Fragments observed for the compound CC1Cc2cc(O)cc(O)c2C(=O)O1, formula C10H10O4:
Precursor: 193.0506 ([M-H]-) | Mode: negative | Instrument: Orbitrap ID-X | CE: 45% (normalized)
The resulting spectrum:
41.0029 (392), 65.0393 (98), 79.0550 (86), 103.0550 (60), 105.0343 (57), 105.0706 (580), 107.0135 (138), 107.0499 (674), 130.0421 (100), 131.0499 (476), 147.0448 (116), 149.0242 (220), 149.0604 (999), 160.0163 (118), 175.0396 (244), 193.0499 (752)
